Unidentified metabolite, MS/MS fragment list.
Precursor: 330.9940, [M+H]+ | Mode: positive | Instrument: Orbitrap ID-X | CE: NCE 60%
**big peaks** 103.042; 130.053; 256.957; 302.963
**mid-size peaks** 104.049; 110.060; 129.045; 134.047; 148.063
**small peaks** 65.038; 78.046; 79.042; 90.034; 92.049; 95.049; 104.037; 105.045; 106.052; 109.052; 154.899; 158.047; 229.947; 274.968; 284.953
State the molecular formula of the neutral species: C11H11IN2O2. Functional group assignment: ester, pyridine, imidazole. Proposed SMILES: CCOC(=O)c1nc2cc(C)ccn2c1I.
